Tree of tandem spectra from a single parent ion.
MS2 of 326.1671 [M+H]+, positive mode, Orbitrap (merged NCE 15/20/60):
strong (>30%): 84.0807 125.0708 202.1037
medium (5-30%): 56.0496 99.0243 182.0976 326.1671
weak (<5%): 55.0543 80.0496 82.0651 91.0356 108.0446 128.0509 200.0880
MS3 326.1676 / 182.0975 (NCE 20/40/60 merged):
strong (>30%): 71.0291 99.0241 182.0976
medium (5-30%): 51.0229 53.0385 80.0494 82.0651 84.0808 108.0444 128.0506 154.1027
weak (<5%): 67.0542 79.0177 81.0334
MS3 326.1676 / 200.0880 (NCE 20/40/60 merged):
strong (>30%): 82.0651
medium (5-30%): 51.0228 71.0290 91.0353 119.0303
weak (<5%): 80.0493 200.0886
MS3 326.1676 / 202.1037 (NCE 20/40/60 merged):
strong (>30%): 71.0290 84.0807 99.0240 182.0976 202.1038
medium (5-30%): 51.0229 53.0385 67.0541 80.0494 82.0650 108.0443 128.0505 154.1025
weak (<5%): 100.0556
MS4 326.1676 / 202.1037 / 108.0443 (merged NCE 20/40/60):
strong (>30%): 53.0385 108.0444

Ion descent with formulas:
C16H22F2N3O2+, minus C6H9FN2O gives C10H13FNO+
C16H22F2N3O2+, minus C6H10N2O gives C10H12F2NO+
C16H22F2N3O2+, minus C6H8N2O gives C10H14F2NO+, minus C4H8F2 gives C6H6NO+
Which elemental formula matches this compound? C16H21F2N3O2. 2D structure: CCc1cnc(OC2CCN(C(=O)C3CC(F)(F)C3)CC2)nc1.
